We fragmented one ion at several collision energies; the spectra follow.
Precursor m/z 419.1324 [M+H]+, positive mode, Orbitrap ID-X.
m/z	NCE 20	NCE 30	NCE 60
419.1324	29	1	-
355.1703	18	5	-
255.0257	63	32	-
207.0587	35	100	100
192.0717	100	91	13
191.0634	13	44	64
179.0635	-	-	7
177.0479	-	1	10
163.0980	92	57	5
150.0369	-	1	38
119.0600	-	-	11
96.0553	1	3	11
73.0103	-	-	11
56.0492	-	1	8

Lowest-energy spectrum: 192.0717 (C10H12N2S+) on top. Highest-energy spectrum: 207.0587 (C10H11N2OS+) on top.
{"formula": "C18H22N6O2S2", "class": "Diazinanes / Piperazines", "smiles": "Cc1csc(-c2cc(S(=O)(=O)N3CCN(c4ncccn4)CC3)c(C)n2C)n1", "name": "2-(4-{[1,2-dimethyl-5-(4-methyl-1,3-thiazol-2-yl)-1H-pyrrol-3-yl]sulfonyl}piperazin-1-yl)pyrimidine"}
